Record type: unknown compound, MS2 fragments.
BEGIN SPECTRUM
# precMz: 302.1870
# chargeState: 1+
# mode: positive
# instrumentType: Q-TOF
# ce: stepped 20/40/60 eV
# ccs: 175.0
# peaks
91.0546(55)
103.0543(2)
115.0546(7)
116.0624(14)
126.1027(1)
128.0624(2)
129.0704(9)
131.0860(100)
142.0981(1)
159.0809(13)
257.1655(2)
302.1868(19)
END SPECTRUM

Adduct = [M+H]+
Formula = C17H23N3O2
Groups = amide, tertiary amine, benzene ring, piperazine
Smiles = Cc1ccccc1C1(C(=O)N2CCN(CC(N)=O)CC2)CC1
